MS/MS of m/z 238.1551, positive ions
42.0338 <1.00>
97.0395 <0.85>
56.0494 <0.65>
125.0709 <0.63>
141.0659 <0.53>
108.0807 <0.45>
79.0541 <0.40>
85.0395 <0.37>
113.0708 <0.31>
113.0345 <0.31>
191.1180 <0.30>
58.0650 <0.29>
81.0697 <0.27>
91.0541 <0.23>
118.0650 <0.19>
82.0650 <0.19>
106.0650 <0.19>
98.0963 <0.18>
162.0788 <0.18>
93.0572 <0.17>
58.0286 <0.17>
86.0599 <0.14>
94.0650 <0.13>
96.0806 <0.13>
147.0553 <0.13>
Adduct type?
[M+H]+
How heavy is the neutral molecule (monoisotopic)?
237.1477
Which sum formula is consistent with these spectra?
C12H19N3O2
Rings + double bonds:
5
Notes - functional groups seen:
alcohol, secondary amine, piperidine, pyrazole
Structure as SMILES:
C1(O)CC2(CCNCC2)Oc2cn(CC)nc21
Instrument:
Orbitrap ID-X
Energy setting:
NCE 60%
